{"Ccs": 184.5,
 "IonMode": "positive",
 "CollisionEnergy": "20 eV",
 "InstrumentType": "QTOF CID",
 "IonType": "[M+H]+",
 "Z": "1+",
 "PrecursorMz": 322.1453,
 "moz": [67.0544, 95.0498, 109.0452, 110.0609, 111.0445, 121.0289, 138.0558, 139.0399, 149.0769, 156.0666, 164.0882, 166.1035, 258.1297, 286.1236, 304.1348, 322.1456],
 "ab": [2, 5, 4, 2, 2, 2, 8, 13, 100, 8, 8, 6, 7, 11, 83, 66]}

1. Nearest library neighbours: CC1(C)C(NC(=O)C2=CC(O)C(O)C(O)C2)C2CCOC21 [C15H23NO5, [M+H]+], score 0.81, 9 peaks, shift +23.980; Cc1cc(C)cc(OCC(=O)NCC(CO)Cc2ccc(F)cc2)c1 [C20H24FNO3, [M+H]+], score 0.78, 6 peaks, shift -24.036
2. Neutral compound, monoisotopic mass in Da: 321.1376
3. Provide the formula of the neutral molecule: C17H20FNO4
4. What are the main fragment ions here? 304.1348 C17H19FNO3+; 286.1236 C17H17FNO2+; 149.0769 C10H10F+
5. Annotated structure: O=C(NC1CC(c2ccccc2F)C1)C1=CC(O)C(O)C(O)C1
